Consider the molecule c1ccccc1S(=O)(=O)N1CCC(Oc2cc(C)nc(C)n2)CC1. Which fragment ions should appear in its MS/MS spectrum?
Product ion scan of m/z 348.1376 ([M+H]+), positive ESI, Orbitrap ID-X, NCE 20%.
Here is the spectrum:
125.0708 100
141.0006 4
170.0270 40
224.0740 55
265.0641 31
348.1374 6
